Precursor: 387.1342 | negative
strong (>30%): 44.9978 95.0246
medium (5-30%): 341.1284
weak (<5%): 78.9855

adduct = [M+HCOO]-
formula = C14H22N4O4S
neutral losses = CH2O2 (formic acid from the adduct) to 341.1284
smiles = CN(CC(=O)NC1CCC(Oc2ncccn2)CC1)S(C)(=O)=O
instrument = Orbitrap ID-X
collision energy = 20% (normalized)
